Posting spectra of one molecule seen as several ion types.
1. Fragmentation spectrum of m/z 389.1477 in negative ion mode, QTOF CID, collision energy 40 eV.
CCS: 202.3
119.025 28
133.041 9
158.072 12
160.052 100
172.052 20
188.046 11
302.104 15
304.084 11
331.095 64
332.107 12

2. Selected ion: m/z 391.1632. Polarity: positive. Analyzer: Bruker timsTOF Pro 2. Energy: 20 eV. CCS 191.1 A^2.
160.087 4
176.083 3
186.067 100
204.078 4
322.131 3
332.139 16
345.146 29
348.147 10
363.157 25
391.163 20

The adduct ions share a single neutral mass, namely 390.1550 from 389.1477 as [M-H]-; 390.1559 from 391.1632 as [M+H]+.
Identify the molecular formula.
C19H18N8O2
Assign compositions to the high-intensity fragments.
from the [M+H]+ precursor, 186.067 C10H8N3O+, 160.087 C9H10N3+
SMILES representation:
COc1ccc(NC(=O)c2ccc(-n3cncn3)cc2C)cc1-n1nnnc1C
Name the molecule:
N-[4-methoxy-3-(5-methyl-1H-1,2,3,4-tetrazol-1-yl)phenyl]-2-methyl-4-(1H-1,2,4-triazol-1-yl)benzamide
